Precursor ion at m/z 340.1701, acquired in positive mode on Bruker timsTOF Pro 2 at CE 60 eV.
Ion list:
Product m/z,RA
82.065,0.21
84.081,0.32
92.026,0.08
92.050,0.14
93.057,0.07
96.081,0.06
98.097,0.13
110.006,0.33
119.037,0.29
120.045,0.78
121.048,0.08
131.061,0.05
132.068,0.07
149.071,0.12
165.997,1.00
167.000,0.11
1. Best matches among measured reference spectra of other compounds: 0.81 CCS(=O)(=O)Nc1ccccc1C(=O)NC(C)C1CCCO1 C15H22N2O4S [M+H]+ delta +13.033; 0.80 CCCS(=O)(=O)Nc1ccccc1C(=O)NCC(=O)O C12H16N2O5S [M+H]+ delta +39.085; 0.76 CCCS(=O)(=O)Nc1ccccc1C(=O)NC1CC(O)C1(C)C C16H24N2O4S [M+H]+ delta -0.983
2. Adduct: [M+H]+
3. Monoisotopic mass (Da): 339.1617
4. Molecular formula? C16H25N3O3S
5. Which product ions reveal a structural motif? 84.081 = tetrahydropyridinium (piperidine type)
6. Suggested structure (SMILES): CCCS(=O)(=O)Nc1ccccc1C(=O)NCC1CCCNC1
